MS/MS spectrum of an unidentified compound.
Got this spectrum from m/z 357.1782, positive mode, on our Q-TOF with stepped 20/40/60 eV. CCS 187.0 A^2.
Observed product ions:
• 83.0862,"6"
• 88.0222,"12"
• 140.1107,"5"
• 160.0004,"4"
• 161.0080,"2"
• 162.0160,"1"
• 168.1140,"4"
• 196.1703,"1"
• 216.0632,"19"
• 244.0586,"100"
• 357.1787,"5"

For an [M+H]+ ion, the uncharged species has mass 357.1782 - 1.0073 = 356.1709 Da.
The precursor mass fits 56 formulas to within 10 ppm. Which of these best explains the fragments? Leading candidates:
C16H28N4OS2 +1.3 ppm, 97%
C13H29FN4O2S2 -1.9 ppm, 97%
C9H25FN10S2 +5.7 ppm, 97%
The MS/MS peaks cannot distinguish C16H28N4OS2 from C9H25FN10S2. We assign C16H28N4OS2 (+1.3 ppm error, RDBE 5).
Annotated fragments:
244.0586 C9H14N3OS2+, loss of C7H15N
216.0632 C8H14N3S2+, loss of C8H15NO
160.0004 C4H6N3S2+, loss of C12H23NO
83.0862 C6H11+, loss of C10H18N4OS2
Possible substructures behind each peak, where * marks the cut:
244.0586 *C(=O)C(Sc1nnc(N(C)C)s1)C(C)C
216.0632 *C(Sc1nnc(N(C)C)s1)C(C)C
160.0004 *Sc1nnc(N(C)C)s1
83.0862 *C1CCCCC1
Correct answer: CC(C)C(Sc1nnc(N(C)C)s1)C(=O)N(C)C1CCCCC1 with formula C16H28N4OS2
